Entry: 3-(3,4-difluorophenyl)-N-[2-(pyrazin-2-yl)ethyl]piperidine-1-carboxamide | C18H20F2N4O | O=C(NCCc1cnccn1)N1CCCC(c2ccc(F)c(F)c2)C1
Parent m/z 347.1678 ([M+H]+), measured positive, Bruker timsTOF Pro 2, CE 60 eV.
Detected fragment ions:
m/e	intensity	Ion
79.030	0.07
80.051	0.04
101.021	0.04
107.061	0.73
127.036	1.00	C7H5F2+
133.046	0.15
141.052	0.03	C8H7F2+
150.067	0.04	C7H8N3O+
151.036	0.07	C9H5F2+
153.052	0.23	C9H7F2+
164.044	0.14	C10H6F2+
206.078	0.04	C12H10F2N+
